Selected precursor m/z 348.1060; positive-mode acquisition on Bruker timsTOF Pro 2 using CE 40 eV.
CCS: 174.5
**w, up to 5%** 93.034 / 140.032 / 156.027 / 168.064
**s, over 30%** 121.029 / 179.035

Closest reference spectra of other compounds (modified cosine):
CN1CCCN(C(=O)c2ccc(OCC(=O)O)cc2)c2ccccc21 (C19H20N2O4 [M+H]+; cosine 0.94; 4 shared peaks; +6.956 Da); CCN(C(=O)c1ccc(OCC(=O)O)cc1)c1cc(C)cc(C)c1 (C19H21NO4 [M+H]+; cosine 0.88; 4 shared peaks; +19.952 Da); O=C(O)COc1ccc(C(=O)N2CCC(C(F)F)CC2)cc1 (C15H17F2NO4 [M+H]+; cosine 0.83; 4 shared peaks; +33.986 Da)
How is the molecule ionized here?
[M+H]+
Elemental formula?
C15H16F3NO5
Major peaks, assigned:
121.029 C7H5O2+
Can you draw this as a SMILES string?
O1C(C)CN(C(=O)c2ccc(OCC(=O)O)cc2)CC1C(F)(F)F
